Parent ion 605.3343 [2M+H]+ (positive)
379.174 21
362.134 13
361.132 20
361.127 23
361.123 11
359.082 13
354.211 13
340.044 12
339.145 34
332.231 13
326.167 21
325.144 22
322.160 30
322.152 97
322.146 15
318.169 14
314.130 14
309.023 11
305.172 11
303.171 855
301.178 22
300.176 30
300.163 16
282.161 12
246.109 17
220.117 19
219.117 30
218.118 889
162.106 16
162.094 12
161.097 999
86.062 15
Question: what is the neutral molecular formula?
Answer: C17H22N2O3
Question: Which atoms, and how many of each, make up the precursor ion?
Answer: C34H45N4O6+
Question: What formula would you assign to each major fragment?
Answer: 303.171 C17H23N2O3+; 218.118 C13H16NO2+; 161.097 C11H13O+
Question: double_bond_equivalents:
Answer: 8
Question: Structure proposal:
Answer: CC(C)(C)c1ccc(C(=O)NCC(=O)NCC#CCO)cc1
Question: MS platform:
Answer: Bruker timsTOF Pro 2
Question: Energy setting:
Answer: 20/40/60 eV combined
Question: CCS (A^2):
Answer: 243.7
